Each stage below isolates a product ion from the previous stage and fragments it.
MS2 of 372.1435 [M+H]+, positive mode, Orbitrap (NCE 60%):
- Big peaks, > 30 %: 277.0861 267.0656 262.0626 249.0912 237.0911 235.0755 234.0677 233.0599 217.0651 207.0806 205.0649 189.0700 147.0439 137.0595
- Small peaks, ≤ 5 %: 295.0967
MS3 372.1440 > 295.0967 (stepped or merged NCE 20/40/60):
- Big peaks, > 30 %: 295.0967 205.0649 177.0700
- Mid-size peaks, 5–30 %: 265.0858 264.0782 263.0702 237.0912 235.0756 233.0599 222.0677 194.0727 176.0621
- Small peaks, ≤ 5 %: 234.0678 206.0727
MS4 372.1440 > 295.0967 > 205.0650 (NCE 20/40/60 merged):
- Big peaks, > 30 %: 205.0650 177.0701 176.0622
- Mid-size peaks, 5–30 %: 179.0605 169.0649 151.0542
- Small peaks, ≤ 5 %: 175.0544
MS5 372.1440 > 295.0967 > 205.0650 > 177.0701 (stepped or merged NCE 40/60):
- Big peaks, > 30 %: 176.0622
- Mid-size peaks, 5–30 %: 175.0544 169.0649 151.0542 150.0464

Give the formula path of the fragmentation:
C20H22NO6+ -(C2H7NO2)-> C18H15O4+ -(C3H6O3)-> C15H9O+ -(CO)-> C14H9+
Q: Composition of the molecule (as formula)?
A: C20H21NO6
Q: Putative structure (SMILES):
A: COc1cc2c(cc1O)C1(Cc3ccc4c(c3C1O)OCO4)[N+](C)([O-])CC2
Q: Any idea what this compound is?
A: Fumaritine N-oxide
